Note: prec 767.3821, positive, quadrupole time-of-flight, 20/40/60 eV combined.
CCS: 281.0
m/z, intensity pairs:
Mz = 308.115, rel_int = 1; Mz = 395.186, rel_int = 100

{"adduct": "[2M+Na]+", "formula": "C17H26F2N4O3"}
